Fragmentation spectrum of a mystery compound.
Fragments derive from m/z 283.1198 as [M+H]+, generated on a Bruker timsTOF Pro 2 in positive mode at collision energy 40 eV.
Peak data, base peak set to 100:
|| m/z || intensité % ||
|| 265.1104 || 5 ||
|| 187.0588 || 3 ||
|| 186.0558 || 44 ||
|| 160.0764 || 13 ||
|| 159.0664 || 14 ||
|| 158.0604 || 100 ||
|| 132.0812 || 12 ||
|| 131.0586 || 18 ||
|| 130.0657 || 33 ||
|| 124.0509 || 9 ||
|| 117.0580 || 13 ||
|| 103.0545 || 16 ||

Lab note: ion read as [M+H]+, so M = 283.1198 - 1.0073 = 282.1125 Da.
Mass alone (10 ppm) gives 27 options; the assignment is C15H14N4O2, error +3.0 ppm, RDBE 11.
Key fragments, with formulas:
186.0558 C11H8NO2+, loss of C4H7N3
160.0764 C10H10NO+, loss of C5H5N3O
158.0604 C10H8NO+, loss of C5H7N3O
132.0812 C9H10N+, loss of C6H5N3O2
130.0657 C9H8N+, loss of C6H7N3O2
124.0509 C5H6N3O+, loss of C10H9NO
117.0580 C8H7N+, loss of C7H8N3O2
Structural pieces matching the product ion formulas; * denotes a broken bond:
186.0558 *C(=O)c1ccc(-c2ccco2)nc1C
160.0764 *c1ccc(-c2ccco2)nc1C
158.0604 *c1ccc(-c2ccco2)nc1C
124.0509 *C(=O)Nc1ccn(C)n1
Note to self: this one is Cc1nc(-c2ccco2)ccc1C(=O)Nc1ccn(C)n1, C15H14N4O2.
